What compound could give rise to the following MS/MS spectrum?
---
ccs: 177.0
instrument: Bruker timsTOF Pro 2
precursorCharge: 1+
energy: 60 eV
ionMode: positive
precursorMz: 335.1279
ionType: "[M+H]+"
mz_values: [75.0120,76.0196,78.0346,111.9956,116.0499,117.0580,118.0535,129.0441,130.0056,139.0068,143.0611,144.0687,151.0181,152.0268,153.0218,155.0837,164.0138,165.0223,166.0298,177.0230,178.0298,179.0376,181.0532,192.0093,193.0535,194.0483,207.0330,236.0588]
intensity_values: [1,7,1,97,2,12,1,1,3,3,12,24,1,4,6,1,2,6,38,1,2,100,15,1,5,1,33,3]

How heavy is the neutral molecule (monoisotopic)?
334.1197
Which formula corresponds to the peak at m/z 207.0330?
C10H8ClN2O+
What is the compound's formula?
C16H19ClN4O2
Key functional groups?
amide, lactam, pyridine, imidazole, aryl chloride
Structure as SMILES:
CCc1nc2ccc(Cl)cn2c1C(=O)NCC1CCCC(=O)N1
